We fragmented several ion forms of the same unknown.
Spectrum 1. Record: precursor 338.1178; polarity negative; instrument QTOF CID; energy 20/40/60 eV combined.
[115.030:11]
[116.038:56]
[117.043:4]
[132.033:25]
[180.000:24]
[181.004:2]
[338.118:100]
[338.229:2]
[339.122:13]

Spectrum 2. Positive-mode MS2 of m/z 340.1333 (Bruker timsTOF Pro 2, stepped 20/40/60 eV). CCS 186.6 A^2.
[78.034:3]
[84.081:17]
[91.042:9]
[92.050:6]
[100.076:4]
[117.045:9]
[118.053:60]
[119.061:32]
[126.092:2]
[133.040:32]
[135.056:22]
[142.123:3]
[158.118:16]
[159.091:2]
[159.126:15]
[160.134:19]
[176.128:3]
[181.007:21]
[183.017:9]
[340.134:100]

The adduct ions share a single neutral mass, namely 339.1251 from 338.1178 as [M-H]-; 339.1260 from 340.1333 as [M+H]+.
{"formula": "C15H21N3O4S", "fragments": "from the [M+H]+ precursor, 181.007 C7H5N2O2S+; 160.134 C8H18NO2+; 119.061 C7H7N2+; 118.053 C7H6N2+; 84.081 C5H10N+", "smiles": "COCC1CN(S(=O)(=O)c2c[nH]c3ncccc23)CC(C)(C)O1"}
